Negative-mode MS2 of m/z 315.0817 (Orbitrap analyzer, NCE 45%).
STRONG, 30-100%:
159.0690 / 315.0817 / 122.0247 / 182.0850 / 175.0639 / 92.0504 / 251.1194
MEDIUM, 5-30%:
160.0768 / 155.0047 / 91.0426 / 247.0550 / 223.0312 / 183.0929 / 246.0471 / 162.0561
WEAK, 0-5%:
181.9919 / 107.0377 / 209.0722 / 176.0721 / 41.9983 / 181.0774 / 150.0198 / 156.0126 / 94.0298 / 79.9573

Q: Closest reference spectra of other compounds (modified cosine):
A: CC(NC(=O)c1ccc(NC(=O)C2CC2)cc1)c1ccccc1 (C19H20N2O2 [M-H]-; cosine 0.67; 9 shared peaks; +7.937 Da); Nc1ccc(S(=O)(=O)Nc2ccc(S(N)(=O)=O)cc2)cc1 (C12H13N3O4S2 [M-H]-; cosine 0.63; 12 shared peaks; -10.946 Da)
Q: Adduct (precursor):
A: [M-H]-
Q: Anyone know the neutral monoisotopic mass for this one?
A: 316.0882
Q: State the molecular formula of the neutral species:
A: C16H16N2O3S
Q: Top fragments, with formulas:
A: 247.0550 C12H11N2O2S-; 246.0471 C12H10N2O2S-; 181.9919 C7H4NO3S-; 160.0768 C10H10NO-; 159.0690 C10H9NO-; 155.0047 C6H5NO2S-; 92.0504 C6H6N-; 91.0426 C6H5N-
Q: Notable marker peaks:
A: 41.9983 = cyanate
Q: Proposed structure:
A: O=C(Nc1ccc(S(=O)(=O)Nc2ccccc2)cc1)C1CC1
